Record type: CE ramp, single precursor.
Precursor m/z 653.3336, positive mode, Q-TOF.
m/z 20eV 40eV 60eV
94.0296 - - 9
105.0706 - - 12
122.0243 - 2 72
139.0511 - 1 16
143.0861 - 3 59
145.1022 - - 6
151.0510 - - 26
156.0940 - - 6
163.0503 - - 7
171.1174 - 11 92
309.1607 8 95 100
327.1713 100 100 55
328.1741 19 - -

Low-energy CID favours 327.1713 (C19H23N2O3+), whereas high-energy CID favours 309.1607 (C19H21N2O2+).
Ion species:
[2M+H]+
Elemental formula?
C19H22N2O3
Structure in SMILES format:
Cc1cccc(CC2(O)CCN(C(=O)c3cc[nH]c(=O)c3)CC2)c1
